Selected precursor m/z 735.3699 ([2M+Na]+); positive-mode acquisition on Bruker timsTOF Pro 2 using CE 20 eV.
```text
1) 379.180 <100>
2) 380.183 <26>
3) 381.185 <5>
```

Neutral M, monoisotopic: 356.1900. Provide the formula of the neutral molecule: C21H25FN2O2. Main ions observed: 379.180 C21H25FN2NaO2+.
